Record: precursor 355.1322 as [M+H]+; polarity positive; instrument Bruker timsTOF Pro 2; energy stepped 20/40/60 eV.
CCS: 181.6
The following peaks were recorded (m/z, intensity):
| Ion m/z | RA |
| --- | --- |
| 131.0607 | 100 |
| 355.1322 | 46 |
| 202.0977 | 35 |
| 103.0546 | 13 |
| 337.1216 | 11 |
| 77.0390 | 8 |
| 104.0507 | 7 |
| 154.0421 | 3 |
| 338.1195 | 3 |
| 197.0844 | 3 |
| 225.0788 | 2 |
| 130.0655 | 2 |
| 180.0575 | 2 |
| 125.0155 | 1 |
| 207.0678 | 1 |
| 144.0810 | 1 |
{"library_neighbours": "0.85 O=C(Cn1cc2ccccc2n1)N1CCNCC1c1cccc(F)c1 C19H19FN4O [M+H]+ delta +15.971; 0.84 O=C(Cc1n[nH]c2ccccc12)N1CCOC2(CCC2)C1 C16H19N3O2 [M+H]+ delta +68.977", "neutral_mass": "354.1247", "candidate_formulas": "C19H19ClN4O (+0.5 ppm), C14H24FO7P (+1.6 ppm), C12H16ClFN10 (+4.9 ppm), C14H25ClFN2O3P (-7.4 ppm), C15H14F4N6 (+9.4 ppm); 93 CHNOPSFCl formulas within 10 ppm", "formula": "C19H19ClN4O", "fragments": "202.0977 C11H12N3O+; 131.0607 C8H7N2+; 103.0546 C8H7+", "diagnostic_ions": "77.0390 = phenyl", "smiles": "C(C(=O)N1CCNCC1c1ccccc1Cl)n1ncc2ccccc21"}
